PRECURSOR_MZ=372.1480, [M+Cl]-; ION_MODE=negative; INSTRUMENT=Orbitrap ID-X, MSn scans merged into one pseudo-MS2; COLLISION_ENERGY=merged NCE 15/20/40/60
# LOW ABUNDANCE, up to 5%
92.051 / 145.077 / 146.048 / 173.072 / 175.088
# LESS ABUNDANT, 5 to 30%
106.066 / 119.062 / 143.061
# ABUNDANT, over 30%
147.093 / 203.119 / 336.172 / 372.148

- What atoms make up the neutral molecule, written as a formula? C20H23N3O2
- Product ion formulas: 336.172 C20H22N3O2-; 203.119 C12H15N2O-; 147.093 C9H11N2-; 119.062 C7H7N2-; 106.066 C7H8N-
- Which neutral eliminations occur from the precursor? ClH (hydrogen chloride) to 336.172
- Structure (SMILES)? CCC(=O)N1CCCc2ccc(NC(=O)Nc3cccc(C)c3)cc21
